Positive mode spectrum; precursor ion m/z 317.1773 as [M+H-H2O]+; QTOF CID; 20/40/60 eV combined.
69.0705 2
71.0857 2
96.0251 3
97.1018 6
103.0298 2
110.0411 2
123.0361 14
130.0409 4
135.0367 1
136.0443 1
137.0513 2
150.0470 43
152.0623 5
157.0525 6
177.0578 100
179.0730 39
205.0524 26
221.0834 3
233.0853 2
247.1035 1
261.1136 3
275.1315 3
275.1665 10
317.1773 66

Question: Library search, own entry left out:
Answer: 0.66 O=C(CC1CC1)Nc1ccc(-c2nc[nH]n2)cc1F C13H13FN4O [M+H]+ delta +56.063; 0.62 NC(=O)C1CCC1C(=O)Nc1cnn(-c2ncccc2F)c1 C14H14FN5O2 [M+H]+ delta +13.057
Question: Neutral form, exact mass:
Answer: 334.1805
Question: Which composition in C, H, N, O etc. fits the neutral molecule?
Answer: C17H23FN4O2
Question: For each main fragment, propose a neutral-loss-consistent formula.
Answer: 205.0524 C9H6FN4O+; 179.0730 C8H8FN4+; 177.0578 C8H6FN4+
Question: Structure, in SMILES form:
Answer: n1[nH]cnc1-c1ccc(NC(=O)CC(O)(CCC)CCC)c(F)c1
